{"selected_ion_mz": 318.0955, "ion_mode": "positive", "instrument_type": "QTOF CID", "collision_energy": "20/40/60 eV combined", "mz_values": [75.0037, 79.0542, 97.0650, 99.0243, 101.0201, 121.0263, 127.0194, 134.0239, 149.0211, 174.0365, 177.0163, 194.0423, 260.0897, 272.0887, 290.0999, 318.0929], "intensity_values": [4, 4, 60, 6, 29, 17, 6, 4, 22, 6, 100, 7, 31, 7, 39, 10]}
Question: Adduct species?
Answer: [M+H-NH3]+
Question: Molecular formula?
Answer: C14H17F3N2O4
Question: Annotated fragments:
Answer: 290.0999 C13H15F3NO3+; 177.0163 C7H4F3O2+; 97.0650 C6H9O+
Question: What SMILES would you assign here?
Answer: Cc1cc(C(=O)NCC2(C(N)=O)CCOCC2)c(C(F)(F)F)o1
Question: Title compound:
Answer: 4-({[5-methyl-2-(trifluoromethyl)furan-3-yl]formamido}methyl)oxane-4-carboxamide
